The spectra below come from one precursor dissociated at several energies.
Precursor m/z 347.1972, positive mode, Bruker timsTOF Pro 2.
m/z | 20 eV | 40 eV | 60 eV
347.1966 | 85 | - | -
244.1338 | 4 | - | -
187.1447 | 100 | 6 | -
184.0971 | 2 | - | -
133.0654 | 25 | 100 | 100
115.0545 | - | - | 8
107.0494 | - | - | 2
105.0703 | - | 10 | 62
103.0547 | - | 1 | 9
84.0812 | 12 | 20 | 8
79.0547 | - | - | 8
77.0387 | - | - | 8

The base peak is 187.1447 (C9H19N2O2+) when the collision energy is low and 133.0654 (C9H9O+) when it is high.
Q: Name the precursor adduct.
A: [M+H]+
Q: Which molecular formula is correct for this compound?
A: C19H26N2O4
Q: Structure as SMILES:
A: CCOC(=O)N(C)C1CCN(C(=O)C2CCc3cccc(O)c32)CC1
Q: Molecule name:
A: ethyl N-[1-(7-hydroxy-2,3-dihydro-1H-indene-1-carbonyl)piperidin-4-yl]-N-methylcarbamate
